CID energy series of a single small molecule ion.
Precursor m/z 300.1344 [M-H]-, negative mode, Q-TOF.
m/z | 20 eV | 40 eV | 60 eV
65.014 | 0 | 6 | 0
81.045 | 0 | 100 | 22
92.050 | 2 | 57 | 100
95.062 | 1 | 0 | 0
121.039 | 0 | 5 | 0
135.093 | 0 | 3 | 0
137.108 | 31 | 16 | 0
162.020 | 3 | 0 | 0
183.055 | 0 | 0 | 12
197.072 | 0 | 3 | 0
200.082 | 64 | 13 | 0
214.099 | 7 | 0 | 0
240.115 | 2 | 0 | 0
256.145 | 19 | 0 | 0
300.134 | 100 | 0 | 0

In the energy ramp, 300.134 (C16H18N3O3-) starts as the base peak and 92.050 (C6H6N-) ends as it.
fragments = 256.145 C15H18N3O-; 200.082 C11H10N3O-; 183.055 C11H7N2O-; 137.108 C8H13N2-; 92.050 C6H6N-; 81.045 C4H5N2-
formula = C16H19N3O3
smiles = Cc1c(C(=O)Nc2cccc(C(=O)O)c2)cnn1CC(C)C
